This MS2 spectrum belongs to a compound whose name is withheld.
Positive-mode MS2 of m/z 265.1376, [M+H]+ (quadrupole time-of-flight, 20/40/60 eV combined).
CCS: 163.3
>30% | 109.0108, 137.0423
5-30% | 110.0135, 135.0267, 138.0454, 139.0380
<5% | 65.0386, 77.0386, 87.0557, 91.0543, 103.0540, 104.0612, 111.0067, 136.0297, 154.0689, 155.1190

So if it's [M+H]+, the molecule itself is 265.1376 - 1.0073 = 264.1303 Da.
Accurate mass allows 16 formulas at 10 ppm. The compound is C14H20N2OS (+2.6 ppm, 6 rings plus double bonds).
Main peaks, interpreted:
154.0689 C8H12NS+, loss of C6H9NO
137.0423 C8H9S+, loss of C6H12N2O
135.0267 C8H7S+, loss of C6H14N2O
109.0108 C6H5S+, loss of C8H16N2O
Each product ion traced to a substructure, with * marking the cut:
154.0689 *NCCSc1ccccc1
137.0423 *CCSc1ccccc1
135.0267 *CCSc1ccccc1
109.0108 *Sc1ccccc1
Output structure O=C(NCCSc1ccccc1)NC1CCCC1, formula C14H20N2OS.
Isomers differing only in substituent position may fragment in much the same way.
